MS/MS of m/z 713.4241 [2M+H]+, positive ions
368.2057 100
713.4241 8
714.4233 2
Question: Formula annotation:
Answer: C21H28N2O3
Question: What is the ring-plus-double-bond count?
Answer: 9
Question: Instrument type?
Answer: Bruker timsTOF Pro 2
Question: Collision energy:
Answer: 20 eV
Question: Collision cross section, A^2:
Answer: 266.0
